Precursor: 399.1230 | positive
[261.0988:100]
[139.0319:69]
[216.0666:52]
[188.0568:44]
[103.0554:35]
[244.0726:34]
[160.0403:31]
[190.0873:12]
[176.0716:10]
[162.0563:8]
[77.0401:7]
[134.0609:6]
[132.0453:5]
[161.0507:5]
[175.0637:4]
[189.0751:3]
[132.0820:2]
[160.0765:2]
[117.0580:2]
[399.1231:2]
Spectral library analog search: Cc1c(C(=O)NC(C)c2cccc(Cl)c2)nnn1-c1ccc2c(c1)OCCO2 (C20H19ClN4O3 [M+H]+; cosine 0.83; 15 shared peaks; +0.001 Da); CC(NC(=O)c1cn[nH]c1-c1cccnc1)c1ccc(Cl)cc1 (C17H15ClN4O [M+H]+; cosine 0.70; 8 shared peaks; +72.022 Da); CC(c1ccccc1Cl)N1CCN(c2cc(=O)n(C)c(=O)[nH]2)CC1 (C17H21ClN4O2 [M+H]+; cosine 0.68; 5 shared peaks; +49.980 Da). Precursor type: [M+H]+. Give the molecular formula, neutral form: C20H19ClN4O3. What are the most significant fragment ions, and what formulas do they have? 261.0988 C12H13N4O3+, 139.0319 C8H8Cl+, 103.0554 C8H7+. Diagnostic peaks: 77.0401 = phenyl. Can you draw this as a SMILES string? Cc1c(C(=O)NC(C)c2ccccc2Cl)nnn1-c1ccc2c(c1)OCCO2. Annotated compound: N-[(1S)-1-(2-chlorophenyl)ethyl]-1-(2,3-dihydro-1,4-benzodioxin-6-yl)-5-methyl-1H-1,2,3-triazole-4-carboxamide. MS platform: Bruker timsTOF Pro 2. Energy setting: stepped 20/40/60 eV. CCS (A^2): 199.3.
